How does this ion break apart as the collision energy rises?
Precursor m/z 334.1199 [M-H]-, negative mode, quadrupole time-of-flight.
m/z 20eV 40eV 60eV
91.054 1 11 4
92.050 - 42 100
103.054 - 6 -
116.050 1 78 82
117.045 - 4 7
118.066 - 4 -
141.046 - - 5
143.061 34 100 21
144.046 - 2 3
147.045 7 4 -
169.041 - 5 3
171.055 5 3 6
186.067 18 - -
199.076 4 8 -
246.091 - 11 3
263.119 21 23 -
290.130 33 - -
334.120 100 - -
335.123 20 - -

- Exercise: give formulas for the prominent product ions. 290.130 C18H16N3O-, 186.067 C10H8N3O-, 143.061 C9H7N2-, 116.050 C8H6N-, 91.054 C7H7-
- What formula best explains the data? C19H17N3O3
- SMILES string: O=C(NC(Cc1ccccc1)C(=O)O)c1cnn(-c2ccccc2)c1
